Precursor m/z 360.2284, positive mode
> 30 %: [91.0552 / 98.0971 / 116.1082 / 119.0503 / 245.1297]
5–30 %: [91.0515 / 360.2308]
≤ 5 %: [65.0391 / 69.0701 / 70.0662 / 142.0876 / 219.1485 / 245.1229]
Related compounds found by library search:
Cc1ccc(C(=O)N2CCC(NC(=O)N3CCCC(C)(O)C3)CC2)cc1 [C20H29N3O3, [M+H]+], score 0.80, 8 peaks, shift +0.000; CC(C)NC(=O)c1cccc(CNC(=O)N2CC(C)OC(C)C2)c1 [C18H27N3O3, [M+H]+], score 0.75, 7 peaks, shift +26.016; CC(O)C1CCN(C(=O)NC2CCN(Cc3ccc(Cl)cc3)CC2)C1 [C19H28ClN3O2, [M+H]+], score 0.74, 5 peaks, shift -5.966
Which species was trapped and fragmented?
[M+NH4]+
What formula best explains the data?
C20H26N2O3
Write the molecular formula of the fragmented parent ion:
C20H30N3O3+
Peak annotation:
245.1297 C14H17N2O2+; 119.0503 C8H7O+; 98.0971 C6H12N+; 91.0552 C7H7+; 65.0391 C5H5+
Contained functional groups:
amide; lactam; phenol; benzene ring; piperidine
Q: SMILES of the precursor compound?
O=C(C1CCc2cccc(O)c21)N1CCC(N2CCCCC2=O)CC1
Instrument:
Bruker timsTOF Pro 2
Which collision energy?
stepped 20/40/60 eV
Collision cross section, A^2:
189.2
